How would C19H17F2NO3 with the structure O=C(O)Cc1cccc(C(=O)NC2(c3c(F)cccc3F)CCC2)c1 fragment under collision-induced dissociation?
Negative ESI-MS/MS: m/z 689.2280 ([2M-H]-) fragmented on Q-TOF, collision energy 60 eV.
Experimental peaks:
strong (>30%): 116.0512 280.1147 [C18H15FNO-] 252.0834 [C16H11FNO-]
medium (5-30%): 134.0619 163.0568 278.0994 [C15H14F2NO2-]
weak (<5%): 250.0678 [C16H9FNO-] 260.1087
